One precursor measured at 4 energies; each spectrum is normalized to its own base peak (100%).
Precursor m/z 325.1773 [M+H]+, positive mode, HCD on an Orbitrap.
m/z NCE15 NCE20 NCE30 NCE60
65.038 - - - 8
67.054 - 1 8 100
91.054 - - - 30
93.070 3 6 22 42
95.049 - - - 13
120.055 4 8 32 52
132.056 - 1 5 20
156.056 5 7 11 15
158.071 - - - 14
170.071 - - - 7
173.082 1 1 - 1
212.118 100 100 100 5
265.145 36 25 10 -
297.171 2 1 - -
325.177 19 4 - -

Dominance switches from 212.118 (C13H14N3+) to 67.054 (C5H7+) across the collision energy range.
{"formula": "C17H20N6O", "smiles": "COCc1cn(C2CC3CCC(C2)N3c2ncccc2C#N)nn1"}
